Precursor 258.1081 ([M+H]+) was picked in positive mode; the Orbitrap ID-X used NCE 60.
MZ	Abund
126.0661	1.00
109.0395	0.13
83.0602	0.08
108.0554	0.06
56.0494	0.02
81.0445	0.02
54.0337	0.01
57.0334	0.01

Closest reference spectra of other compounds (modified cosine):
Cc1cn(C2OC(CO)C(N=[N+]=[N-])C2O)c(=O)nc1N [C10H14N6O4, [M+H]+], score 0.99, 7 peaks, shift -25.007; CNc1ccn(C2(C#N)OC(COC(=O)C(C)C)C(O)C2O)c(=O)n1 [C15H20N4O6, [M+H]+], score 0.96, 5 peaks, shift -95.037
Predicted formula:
C10H15N3O5
Can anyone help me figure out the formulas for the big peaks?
126.0661 C5H8N3O+, 109.0395 C5H5N2O+, 108.0554 C5H6N3+, 83.0602 C4H7N2+
What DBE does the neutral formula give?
5
Common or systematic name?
5-Methylcytidine
Which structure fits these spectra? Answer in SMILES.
Cc1cn(C2OC(CO)C(O)C2O)c(=O)nc1N
